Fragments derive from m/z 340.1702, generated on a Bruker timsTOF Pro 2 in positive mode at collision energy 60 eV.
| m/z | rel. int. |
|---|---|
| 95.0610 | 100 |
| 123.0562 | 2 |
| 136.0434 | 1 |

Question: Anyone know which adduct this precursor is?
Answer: [M+H]+
Question: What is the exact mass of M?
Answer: 339.1617
Question: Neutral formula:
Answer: C16H25N3O3S
Question: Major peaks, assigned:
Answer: 95.0610 C5H7N2+
Question: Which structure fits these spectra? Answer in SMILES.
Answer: Cn1ccc(CC(=O)N(C2CCCCC2)C2CCS(=O)(=O)C2)n1
